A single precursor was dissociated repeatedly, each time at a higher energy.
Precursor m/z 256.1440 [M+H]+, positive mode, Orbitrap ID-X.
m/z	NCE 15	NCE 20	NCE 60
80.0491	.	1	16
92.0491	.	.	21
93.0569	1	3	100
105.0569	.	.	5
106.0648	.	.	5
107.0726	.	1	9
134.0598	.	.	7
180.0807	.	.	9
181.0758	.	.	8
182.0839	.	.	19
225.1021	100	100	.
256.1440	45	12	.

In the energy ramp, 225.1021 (C14H13N2O+) starts as the base peak and 93.0569 (C6H7N+) ends as it.
- Assign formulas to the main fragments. 225.1021 C14H13N2O+, 182.0839 C12H10N2+, 93.0569 C6H7N+, 92.0491 C6H6N+, 80.0491 C5H6N+
- Candidate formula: C15H17N3O
- Inferred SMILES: CNC(=O)c1ccc(C)c(NCc2ccncc2)c1
- Identity: N,4-dimethyl-3-{[(pyridin-4-yl)methyl]amino}benzamide
